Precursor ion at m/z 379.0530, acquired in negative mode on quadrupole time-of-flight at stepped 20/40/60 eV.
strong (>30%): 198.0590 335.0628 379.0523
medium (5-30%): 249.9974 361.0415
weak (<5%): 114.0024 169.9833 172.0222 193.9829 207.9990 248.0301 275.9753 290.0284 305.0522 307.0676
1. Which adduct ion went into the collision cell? [M-H]-
2. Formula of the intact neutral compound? C17H17ClN2O4S
3. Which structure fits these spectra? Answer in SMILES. O=C(O)CN(C(=O)c1csc(-c2ccc(Cl)cc2)n1)C1CCOCC1
